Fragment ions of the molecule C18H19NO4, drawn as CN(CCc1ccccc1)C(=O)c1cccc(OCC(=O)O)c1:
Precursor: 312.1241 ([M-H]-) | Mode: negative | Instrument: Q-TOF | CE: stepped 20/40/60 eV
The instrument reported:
93.035  117 = C6H5O-
150.056  307 = C8H8NO2-
162.056  265 = C9H8NO2-
164.072  24 = C9H10NO2-
254.119  1000 = C16H16NO2-
312.125  108 = C18H18NO4-
CCS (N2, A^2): 174.2
